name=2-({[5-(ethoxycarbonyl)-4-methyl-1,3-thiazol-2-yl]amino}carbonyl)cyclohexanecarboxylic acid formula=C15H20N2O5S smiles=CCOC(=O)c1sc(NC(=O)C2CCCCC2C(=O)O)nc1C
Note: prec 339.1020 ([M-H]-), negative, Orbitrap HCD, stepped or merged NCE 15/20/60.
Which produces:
SMALL, <5% at m/z 339.1011 [C15H19N2O5S-], 97.9704.
MEDIUM, 5-30% at m/z 138.9969 [C5H3N2OS-].
LARGE, >30% at m/z 185.0380 [C7H9N2O2S-], 111.0021 [C4H3N2S-].
